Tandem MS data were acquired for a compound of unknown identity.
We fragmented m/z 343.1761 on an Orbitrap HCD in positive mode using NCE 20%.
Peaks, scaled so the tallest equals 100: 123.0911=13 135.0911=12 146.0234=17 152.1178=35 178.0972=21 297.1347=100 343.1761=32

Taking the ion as [M+H]+, the neutral mass is 343.1761 - 1.0073 = 342.1688 Da.
25 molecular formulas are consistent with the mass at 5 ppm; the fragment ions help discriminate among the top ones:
C18H22N4O3 -1.1 ppm, 100%
C13H23ClN8O +1.4 ppm, 100%
C12H23N8O2P +1.9 ppm, 100%
C11H22N10OS -3.1 ppm, 100%
Equal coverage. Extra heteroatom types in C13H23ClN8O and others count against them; C18H22N4O3 stands (-1.1 ppm, RDBE 10).
The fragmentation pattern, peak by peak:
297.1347 C16H17N4O2+, loss of ethanol (C2H6O)
178.0972 C9H12N3O+, loss of C9H11NO2
152.1178 C8H14N3+, loss of C10H9NO3
146.0234 C8H4NO2+, loss of C10H19N3O
135.0911 C8H11N2+, loss of C10H12N2O3
123.0911 C7H11N2+, loss of C11H12N2O3
Annotated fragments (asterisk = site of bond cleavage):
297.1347 *C(=O)c1ccc(NC(=O)N2CCC(c3cnn(C)c3)C2)cc1
178.0972 *C(=O)N1CCC(c2cnn(C)c2)C1
152.1178 *N1CCC(c2cnn(C)c2)C1
146.0234 *C(=O)Nc1ccc(C(*)=O)cc1
In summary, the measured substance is CCOC(=O)c1ccc(NC(=O)N2CCC(c3cnn(C)c3)C2)cc1, of composition C18H22N4O3.
